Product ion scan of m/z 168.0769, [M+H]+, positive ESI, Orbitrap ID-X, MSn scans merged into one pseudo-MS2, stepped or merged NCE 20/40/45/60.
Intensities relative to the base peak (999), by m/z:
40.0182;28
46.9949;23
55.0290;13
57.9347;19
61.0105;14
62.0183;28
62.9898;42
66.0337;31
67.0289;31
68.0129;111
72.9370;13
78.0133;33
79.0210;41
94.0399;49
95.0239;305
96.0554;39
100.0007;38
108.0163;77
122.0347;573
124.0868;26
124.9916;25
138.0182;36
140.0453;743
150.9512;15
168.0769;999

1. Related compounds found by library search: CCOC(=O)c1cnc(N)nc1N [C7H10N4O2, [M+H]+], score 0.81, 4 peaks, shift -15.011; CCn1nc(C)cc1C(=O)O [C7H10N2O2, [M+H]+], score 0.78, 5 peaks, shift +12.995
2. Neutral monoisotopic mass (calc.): 167.0695
3. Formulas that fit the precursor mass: C7H9N3O2 (+0.9 ppm)
4. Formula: C7H9N3O2
5. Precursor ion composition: C7H10N3O2+
6. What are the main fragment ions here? 140.0453 C5H6N3O2+; 122.0347 C5H4N3O+; 96.0554 C4H6N3+; 95.0239 C4H3N2O+; 94.0399 C4H4N3+
7. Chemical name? 4H,5H,6H,7H-pyrazolo[1,5-a]pyrimidine-3-carboxylic acid
8. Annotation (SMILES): O=C(O)c1cnn2c1NCCC2
